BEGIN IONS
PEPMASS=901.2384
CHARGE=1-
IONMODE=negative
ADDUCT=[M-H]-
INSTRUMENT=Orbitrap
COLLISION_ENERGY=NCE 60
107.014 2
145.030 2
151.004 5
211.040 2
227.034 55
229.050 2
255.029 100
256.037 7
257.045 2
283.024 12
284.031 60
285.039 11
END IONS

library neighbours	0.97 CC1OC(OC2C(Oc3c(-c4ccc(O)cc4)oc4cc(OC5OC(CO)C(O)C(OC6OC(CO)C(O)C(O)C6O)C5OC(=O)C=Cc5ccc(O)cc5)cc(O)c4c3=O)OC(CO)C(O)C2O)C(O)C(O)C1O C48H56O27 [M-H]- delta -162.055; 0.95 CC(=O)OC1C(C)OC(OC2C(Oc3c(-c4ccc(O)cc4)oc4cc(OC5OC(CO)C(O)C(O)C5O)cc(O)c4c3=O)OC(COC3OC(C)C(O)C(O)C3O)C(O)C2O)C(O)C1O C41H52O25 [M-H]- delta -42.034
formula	C42H46O22
rdbe	20
class	Phenylpropanoids and polyketides > Flavonoids > Flavonoid glycosides
np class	Shikimates and Phenylpropanoids > Flavonoids > Flavonols
smiles	CC1OC(OC2C(Oc3c(-c4ccc(O)cc4)oc4cc(OC5OC(CO)C(O)C(O)C5OC(=O)C=Cc5ccc(O)cc5)cc(O)c4c3=O)OC(CO)C(O)C2O)C(O)C(O)C1O
reported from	Allium ursinum
